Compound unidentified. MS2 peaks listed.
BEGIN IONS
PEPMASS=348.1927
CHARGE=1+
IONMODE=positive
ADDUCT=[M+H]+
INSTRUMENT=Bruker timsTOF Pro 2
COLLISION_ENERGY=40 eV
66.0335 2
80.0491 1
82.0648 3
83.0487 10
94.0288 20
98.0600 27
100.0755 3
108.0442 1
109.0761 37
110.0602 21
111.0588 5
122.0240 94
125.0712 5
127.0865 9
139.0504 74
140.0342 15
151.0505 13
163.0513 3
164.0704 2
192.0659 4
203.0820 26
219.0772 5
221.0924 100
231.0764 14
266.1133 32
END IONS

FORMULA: C18H25N3O4
NAME: 1-[2-(cyclohexyloxy)pyridine-4-carbonyl]-4-hydroxypiperidine-4-carboxamide
SMILES: c1(C(=O)N2CCC(O)(C(N)=O)CC2)ccnc(OC2CCCCC2)c1
